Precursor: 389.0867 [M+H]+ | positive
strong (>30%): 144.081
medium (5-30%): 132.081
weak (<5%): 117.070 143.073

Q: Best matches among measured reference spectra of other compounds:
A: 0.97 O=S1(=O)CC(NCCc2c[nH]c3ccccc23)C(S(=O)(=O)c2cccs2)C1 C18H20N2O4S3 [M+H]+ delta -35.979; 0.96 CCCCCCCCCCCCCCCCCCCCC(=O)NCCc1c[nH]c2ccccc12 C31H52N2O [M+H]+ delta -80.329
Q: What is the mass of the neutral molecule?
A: 388.0786
Q: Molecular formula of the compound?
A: C19H21BrN2O2
Q: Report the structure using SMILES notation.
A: OC(CNCCc1c[nH]c2ccccc12)COc1cccc(Br)c1
Q: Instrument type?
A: Bruker timsTOF Pro 2
Q: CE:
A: 40 eV
Q: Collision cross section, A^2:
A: 178.8
